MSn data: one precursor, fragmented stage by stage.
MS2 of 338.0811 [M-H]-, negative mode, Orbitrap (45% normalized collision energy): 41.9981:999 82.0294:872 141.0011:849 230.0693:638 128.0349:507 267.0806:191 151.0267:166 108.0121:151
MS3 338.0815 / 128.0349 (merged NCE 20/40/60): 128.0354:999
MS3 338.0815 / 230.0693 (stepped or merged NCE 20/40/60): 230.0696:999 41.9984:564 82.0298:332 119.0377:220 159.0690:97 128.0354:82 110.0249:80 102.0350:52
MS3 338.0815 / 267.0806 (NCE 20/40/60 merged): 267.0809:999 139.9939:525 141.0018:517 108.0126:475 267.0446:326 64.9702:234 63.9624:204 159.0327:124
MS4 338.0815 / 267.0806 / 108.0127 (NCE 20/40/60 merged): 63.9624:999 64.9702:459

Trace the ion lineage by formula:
C14H16N3O5S-, minus C2H6NO2S gives C12H10N2O3-
C14H16N3O5S-, minus C2HNO2 gives C12H15N2O3S-, minus C10H9NO gives C2H6NO2S-
{"formula": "C14H17N3O5S", "smiles": "CN(C)S(=O)(=O)c1ccc(C(=O)NC2CCC(=O)NC2=O)cc1"}
